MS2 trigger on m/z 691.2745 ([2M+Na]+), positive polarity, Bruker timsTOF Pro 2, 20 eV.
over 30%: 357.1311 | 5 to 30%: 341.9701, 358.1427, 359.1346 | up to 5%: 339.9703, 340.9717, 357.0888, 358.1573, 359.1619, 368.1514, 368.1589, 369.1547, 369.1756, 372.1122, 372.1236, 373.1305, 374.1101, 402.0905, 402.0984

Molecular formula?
C19H18N4O2
